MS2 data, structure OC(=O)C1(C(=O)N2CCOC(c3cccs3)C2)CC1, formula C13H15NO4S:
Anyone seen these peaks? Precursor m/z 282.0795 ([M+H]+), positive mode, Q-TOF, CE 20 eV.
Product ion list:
mz=282.0803 int=61 = C13H16NO4S+ / mz=264.0692 int=75 = C13H14NO3S+ / mz=246.0592 int=26 = C13H12NO2S+ / mz=196.0436 int=20 = C9H10NO2S+
mz=193.0326 int=8 = C10H9O2S+ / mz=170.0640 int=100 = C8H12NOS+ / mz=169.0568 int=11 = C8H11NOS+ / mz=157.0506 int=17 = C7H9O4+
mz=156.0664 int=7 = C7H10NO3+ / mz=152.0535 int=36 = C8H10NS+ / mz=113.0239 int=46 = C5H5O3+ / mz=95.0136 int=7 = C5H3O2+
Ion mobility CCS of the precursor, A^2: 159.9
